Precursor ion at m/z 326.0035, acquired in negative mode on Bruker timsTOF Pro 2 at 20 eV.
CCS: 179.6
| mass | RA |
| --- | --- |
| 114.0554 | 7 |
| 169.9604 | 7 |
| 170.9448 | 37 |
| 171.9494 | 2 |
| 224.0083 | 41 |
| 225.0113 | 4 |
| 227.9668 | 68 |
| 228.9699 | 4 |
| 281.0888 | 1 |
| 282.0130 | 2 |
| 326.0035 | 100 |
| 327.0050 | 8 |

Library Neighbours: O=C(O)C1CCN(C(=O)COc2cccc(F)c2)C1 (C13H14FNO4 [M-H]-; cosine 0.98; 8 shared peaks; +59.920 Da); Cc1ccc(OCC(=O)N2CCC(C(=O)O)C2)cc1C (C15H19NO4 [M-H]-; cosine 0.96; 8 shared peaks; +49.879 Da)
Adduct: [M-H]-
Formula: C13H14BrNO4
Name: 1-[2-(4-bromophenoxy)acetyl]pyrrolidine-3-carboxylic acid
Smiles: O=C(O)C1CCN(C(=O)COc2ccc(Br)cc2)C1
